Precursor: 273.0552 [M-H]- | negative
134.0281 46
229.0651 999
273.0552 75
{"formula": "C10H14N2O5S", "groups": "carboxylic acid; sulfonamide; pyrrolidine", "smiles": "Cc1noc(C)c1S(=O)(=O)N1CCC(C(=O)O)C1", "instrument": "Bruker timsTOF Pro 2", "collision_energy": "20 eV", "ccs": "155.1"}
